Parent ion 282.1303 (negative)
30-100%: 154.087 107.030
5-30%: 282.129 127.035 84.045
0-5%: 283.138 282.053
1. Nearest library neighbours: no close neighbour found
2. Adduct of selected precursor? [M-H]-
3. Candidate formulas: C15H19F2NO2 (-2.9 ppm), C21H17N (+5.2 ppm), C12H23ClFNO3 (+8.9 ppm); 19 CHNOPSFCl formulas within 10 ppm
4. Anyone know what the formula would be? C15H19F2NO2
5. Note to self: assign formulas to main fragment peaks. 154.087 C8H12NO2-, 127.035 C7H5F2-, 107.030 C7H4F-, 84.045 C4H6NO-
6. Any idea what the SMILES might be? Cc1cc(C(=O)NC2CCCC2(C)CO)c(F)cc1F
7. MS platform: Bruker timsTOF Pro 2
8. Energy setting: 20/40/60 eV combined
9. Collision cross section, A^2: 167.1
